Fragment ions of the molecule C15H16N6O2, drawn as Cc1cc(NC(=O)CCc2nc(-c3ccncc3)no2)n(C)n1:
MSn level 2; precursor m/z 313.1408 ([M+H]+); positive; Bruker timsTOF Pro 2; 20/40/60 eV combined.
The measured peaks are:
65.039(3) 79.044(4) 95.061(24) 97.063(8) 110.071(5) 112.087(78) 113.070(3) 120.056(44) 121.039(11) 149.023(9) 149.026(7) 149.033(4) 174.068(15) 192.077(4) 194.094(12) 202.061(13) 246.112(4) 313.140(100).
